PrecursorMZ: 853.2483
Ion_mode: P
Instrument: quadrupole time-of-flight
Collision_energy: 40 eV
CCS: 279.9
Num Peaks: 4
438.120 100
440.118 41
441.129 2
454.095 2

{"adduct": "[2M+Na]+", "formula": "C21H22ClN3O4"}
